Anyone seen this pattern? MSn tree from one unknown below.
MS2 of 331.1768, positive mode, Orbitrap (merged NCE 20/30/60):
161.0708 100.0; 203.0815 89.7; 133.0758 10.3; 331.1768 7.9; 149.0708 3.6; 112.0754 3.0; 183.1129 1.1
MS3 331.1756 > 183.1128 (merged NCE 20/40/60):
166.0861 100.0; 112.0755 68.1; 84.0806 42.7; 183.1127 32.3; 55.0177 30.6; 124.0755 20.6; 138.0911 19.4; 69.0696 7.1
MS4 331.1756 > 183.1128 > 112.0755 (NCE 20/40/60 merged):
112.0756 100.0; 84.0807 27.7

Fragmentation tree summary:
C17H23N4O3+ -(C8H8N2O)-> C9H15N2O2+ -(C3H5NO)-> C6H10NO+
Question: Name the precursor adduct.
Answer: [M+H]+
Question: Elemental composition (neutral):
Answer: C17H22N4O3
Question: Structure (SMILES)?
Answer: Cn1c(=O)n(CCC(=O)N2CCCC(C(N)=O)C2)c2ccccc21
